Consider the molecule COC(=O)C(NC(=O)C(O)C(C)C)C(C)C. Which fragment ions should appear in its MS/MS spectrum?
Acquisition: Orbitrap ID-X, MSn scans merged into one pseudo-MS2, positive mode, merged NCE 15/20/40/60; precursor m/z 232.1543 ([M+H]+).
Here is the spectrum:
55.0542 <44> [C4H7+]
57.0573 <7> [C3H7N+]
72.0807 <100> [C4H10N+]
73.0647 <7> [C4H9O+]
132.1020 <25> [C6H14NO2+]
172.1335 <44> [C9H18NO2+]
200.1284 <6> [C10H18NO3+]
232.1548 <7> [C11H22NO4+]
